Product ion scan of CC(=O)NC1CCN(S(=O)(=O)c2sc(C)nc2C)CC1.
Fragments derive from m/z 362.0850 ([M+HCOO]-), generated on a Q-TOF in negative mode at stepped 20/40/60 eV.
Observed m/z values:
[141.103,100%] "C7H13N2O-"
[316.079,65%] "C12H18N3O3S2-"
[112.075,5%] "C6H10NO-"
[112.022,4%] "C5H6NS-"
[317.039,3%]
